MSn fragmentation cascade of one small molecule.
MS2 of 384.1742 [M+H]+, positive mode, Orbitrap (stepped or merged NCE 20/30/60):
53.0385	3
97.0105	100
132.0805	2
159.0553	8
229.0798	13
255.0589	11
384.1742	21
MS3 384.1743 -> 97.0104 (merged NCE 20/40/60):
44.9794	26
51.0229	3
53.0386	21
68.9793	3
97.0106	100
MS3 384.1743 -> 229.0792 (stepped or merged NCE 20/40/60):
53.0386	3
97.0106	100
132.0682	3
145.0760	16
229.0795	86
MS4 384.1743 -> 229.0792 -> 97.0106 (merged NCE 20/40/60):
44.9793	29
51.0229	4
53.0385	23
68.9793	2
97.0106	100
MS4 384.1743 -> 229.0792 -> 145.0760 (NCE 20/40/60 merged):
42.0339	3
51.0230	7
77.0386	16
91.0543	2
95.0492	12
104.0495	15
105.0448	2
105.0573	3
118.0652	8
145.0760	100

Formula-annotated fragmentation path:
C21H26N3O2S+ -(C16H21N3O2)-> C5H5S+
C21H26N3O2S+ -(C8H13NO2)-> C13H13N2S+ -(C8H8N2)-> C5H5S+
C21H26N3O2S+ -(C8H13NO2)-> C13H13N2S+ -(C4H4S)-> C9H9N2+
1. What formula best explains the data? C21H25N3O2S
2. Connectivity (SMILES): Cc1nc2cc(C(=O)NC(C)C3CCCCO3)ccc2n1Cc1ccsc1
